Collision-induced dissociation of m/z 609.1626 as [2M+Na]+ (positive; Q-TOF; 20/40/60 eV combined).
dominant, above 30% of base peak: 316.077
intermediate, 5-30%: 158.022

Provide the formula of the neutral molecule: C15H13F2NO3
